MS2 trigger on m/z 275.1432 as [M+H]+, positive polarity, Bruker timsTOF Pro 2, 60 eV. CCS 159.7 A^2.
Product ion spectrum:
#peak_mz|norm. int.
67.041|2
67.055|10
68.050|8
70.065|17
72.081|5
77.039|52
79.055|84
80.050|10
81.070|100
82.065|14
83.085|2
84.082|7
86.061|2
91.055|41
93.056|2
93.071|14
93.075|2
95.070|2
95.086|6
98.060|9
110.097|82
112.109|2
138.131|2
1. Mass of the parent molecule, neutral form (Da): 274.1351
2. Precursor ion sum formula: C12H23N2O3S+
3. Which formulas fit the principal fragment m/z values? 110.097 C7H12N+; 81.070 C6H9+; 79.055 C6H7+
4. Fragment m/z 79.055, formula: C6H7+
5. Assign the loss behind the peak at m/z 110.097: C5H11NO3S
6. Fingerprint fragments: 70.065 = pyrrolinium (proline/pyrrolidine immonium)
7. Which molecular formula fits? C12H22N2O3S
8. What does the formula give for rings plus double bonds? 3
9. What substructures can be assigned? sulfonamide, morpholine, pyrrolidine
10. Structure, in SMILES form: CC1CN(S(=O)(=O)N2CC3CCCC3C2)CCO1
